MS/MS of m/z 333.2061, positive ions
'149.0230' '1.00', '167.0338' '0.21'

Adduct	[M+H]+
Formula	C20H28O4
Smiles	CCCCC1CCC(C(C)OC(=O)c2ccccc2C(=O)O)CC1
Name	2-{[1-(4-butylcyclohexyl)ethoxy]carbonyl}benzoic acid
Instrument	Orbitrap ID-X
Collision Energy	NCE 20%
